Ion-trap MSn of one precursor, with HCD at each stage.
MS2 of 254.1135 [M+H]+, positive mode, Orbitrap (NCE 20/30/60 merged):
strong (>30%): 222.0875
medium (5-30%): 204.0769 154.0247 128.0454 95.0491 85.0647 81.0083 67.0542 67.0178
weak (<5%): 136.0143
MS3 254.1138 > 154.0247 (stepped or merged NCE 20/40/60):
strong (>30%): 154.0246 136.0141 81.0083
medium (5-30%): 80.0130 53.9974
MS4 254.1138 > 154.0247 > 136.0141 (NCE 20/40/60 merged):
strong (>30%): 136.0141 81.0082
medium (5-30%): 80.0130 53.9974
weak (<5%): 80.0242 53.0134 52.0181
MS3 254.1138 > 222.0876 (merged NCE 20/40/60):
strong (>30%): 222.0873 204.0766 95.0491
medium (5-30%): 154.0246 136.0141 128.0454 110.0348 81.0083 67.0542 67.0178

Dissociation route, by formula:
C11H16N3O4+ -(C6H12O)-> C5H4N3O3+ -(H2O)-> C5H2N3O2+
C11H16N3O4+ -(CH4O)-> C10H12N3O3+
Provide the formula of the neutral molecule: C11H15N3O4. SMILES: COC1(CC(=O)Nc2cc(C(=O)O)[nH]n2)CCC1.
